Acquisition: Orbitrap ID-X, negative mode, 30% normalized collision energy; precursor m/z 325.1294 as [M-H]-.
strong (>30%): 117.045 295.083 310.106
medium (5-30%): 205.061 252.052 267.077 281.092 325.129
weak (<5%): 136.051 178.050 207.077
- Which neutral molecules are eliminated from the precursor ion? CH3 (a methyl radical) to 310.106
- Elemental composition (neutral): C17H18N4O3
- Predicted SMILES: COc1cc(-c2nnn(-c3ccccc3)c2N)cc(OC)c1OC
